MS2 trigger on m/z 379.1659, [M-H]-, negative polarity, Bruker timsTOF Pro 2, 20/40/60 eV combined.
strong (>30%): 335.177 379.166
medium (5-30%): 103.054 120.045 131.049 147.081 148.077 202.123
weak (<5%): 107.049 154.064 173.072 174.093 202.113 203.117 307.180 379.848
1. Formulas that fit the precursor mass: C12H22F2N8O4 (-0.1 ppm), C17H25ClN6O2 (+1.1 ppm), C22H24N2O4 (-1.1 ppm), C13H29N6O3PS (-7.3 ppm); 81 CHNOPSFCl formulas within 10 ppm
2. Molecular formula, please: C22H24N2O4
3. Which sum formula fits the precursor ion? C22H23N2O4-
4. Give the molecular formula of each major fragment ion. 335.177 C21H23N2O2-, 202.123 C13H16NO-, 148.077 C9H10NO-, 131.049 C9H7O-, 120.045 C7H6NO-
5. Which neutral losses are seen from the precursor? CO2 (carbon dioxide) to 335.177
6. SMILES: O=C(CCc1ccc(C(=O)O)cc1)NC1CCN(C(=O)c2ccccc2)CC1
